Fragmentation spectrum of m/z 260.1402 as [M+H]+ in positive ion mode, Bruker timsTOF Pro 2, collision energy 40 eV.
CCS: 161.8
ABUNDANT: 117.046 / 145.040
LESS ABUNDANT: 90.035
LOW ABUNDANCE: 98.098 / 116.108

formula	C14H17N3O2
smiles	CC1CCN(C(=O)c2cc3cccnc3[nH]2)C1CO
